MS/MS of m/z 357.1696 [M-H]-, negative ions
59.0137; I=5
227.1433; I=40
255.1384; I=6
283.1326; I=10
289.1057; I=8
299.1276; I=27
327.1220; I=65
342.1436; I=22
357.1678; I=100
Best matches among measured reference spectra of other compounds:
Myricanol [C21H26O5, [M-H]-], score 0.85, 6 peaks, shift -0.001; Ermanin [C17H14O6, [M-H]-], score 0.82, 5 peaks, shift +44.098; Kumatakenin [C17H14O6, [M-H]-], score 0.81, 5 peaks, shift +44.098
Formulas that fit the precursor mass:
C22H27FOS (+0.6 ppm), C14H23FN6O4 (+1.1 ppm), C11H28Cl2N8O (+1.6 ppm), C21H26O5 (-3.2 ppm), C13H28ClFN4O4 (-4.0 ppm); 30 CHNOPSFCl formulas within 5 ppm
Give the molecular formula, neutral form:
C21H26O5
What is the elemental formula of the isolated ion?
C21H25O5-
Name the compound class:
Diarylheptanoids / Cyclic diarylheptanoids
Candidate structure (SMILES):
COc1c2cc(c(O)c1OC)-c1cc(ccc1O)CCC(O)CCCC2
Instrument:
Orbitrap ID-X
Energy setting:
merged NCE 20/45/60
